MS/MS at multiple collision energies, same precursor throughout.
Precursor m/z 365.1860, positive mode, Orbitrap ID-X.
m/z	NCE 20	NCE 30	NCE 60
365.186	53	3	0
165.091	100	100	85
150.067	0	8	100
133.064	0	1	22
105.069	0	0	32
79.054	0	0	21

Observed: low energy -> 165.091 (C10H13O2+) base peak; high energy -> 150.067 (C9H10O2+) base peak.
1. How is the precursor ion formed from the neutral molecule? [M+H]+
2. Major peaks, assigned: 165.091 C10H13O2+, 150.067 C9H10O2+, 133.064 C9H9O+, 105.069 C8H9+, 79.054 C6H7+
3. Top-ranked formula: C22H24N2O3
4. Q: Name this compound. 1-[2-(3,4-dimethoxyphenyl)ethyl]-2,6-dimethyl-5-phenyl-4(1H)-pyrimidinone
5. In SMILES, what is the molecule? c1(=O)nc(C)n(CCc2ccc(OC)c(OC)c2)c(C)c1-c1ccccc1
